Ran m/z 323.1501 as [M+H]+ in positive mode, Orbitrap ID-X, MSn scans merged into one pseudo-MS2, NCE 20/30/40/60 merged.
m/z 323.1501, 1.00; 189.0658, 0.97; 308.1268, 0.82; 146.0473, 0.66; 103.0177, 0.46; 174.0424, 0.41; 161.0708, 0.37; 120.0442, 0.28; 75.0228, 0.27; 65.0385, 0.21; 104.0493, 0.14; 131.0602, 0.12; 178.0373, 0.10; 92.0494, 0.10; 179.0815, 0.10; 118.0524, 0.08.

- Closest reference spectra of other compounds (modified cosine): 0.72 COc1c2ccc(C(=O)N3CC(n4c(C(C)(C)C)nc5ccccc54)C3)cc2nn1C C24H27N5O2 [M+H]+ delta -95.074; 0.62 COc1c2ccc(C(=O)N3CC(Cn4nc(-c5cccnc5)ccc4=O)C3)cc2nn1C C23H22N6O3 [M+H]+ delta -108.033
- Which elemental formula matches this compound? C18H18N4O2
- Looking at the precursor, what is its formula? C18H19N4O2+
- Which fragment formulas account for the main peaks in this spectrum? 308.1268 C17H16N4O2+, 189.0658 C10H9N2O2+, 146.0473 C8H6N2O+
- Structure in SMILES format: COc1c2ccc(C(=O)N3CCCc4cnccc43)cc2nn1C
